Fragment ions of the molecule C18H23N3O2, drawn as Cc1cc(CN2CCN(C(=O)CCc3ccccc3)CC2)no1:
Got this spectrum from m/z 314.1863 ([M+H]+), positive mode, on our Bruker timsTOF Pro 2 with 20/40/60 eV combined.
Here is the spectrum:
77.0392 27 C6H5+
79.0548 24 C6H7+
91.0548 91 C7H7+
99.0923 427 C5H11N2+
103.0547 26 C8H7+
105.0705 267 C8H9+
176.1079 33 C11H14NO+
182.1299 999 C9H16N3O+
202.1233 26 C13H16NO+
231.1499 123 C14H19N2O+
271.1453 48 C16H19N2O2+
314.1866 396 C18H24N3O2+
CCS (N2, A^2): 172.7
